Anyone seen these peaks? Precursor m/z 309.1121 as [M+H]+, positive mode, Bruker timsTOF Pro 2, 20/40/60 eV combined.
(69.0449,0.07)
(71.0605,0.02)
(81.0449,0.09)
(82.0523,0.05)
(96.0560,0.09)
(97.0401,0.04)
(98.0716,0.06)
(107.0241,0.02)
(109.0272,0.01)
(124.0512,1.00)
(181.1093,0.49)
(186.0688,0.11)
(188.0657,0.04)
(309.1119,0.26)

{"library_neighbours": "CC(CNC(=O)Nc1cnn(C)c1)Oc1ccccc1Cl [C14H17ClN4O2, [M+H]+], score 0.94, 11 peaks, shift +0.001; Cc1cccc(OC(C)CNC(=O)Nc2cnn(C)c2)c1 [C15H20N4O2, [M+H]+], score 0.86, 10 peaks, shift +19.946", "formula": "C14H17ClN4O2", "precursor_ion": "C14H18ClN4O2+", "rdbe": "8", "name": "1-[2-(3-chlorophenoxy)propyl]-3-(1-methyl-1H-pyrazol-4-yl)urea", "smiles": "CC(CNC(=O)Nc1cnn(C)c1)Oc1cccc(Cl)c1"}
